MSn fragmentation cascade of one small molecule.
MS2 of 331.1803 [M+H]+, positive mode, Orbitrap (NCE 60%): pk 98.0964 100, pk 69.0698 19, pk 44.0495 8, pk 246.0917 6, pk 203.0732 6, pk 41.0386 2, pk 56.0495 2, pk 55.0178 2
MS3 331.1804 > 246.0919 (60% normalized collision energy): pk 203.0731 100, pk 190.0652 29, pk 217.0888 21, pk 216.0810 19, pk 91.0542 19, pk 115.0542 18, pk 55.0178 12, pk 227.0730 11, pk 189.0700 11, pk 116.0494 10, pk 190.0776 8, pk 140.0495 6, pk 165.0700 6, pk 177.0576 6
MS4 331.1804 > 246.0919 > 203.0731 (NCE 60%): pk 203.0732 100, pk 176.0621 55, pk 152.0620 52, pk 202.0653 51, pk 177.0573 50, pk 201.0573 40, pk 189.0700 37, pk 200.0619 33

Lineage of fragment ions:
C22H23N2O+ -(C5H11N)-> C17H12NO+ -(C2H3O)-> C15H9N+
formula	C22H22N2O
smiles	CC1CCCN1CCc1cc2cc(-c3ccc(C#N)cc3)ccc2o1
